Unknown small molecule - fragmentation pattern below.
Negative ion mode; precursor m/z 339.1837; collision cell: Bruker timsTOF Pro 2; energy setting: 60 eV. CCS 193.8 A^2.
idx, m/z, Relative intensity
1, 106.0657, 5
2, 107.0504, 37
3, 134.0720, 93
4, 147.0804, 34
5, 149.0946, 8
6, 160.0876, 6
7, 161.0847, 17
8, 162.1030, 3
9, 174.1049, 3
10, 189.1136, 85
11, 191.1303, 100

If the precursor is [M-H]-, then M = 339.1837 + 1.0073 = 340.1910 Da.
Taking C19H24N4O2 from the 35 candidates at 10 ppm (+3.1 ppm error, RDBE 10).
Assigned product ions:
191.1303 C10H15N4-, loss of C9H8O2
189.1136 C10H13N4-, loss of C9H10O2
161.0847 C8H9N4-, loss of C11H14O2
134.0720 C7H8N3-, loss of C12H15NO2
107.0504 C7H7O-, loss of C12H16N4O
So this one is 1-[4-(5-cyclopropyl-1H-1,2,4-triazol-3-yl)piperidin-1-yl]-2-(3-methylphenoxy)ethan-1-one, C19H24N4O2, with SMILES Cc1cccc(OCC(=O)N2CCC(c3n[nH]c(C4CC4)n3)CC2)c1.
